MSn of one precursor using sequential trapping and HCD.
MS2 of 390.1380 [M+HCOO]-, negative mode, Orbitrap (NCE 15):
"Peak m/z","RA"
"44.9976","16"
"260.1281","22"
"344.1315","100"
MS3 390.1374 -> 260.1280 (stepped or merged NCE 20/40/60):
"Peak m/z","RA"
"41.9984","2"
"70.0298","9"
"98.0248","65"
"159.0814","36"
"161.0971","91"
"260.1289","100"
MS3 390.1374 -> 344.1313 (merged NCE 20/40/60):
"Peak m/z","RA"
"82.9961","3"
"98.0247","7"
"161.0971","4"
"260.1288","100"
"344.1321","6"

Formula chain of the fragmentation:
C20H24NO5S- -(C5H6O2S)-> C15H18NO3-
C20H24NO5S- -(CH2O2)-> C19H22NO3S-
Formula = C19H23NO3S
Smiles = CC(O)(CNC(=O)C1(c2ccccc2)CCOCC1)c1cccs1
